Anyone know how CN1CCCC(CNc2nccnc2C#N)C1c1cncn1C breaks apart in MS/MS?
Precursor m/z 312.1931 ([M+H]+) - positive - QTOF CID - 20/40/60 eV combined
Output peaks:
83.0604 0.508; 94.0654 0.055; 95.0609 0.077; 95.0731 0.043; 98.0967 0.032; 110.0969 1.000; 123.0925 0.023; 133.0514 0.044; 135.0916 0.021; 161.1076 0.022; 192.1498 0.059; 230.1405 0.055; 281.1513 0.057; 312.1935 0.359
Collision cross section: 170.9
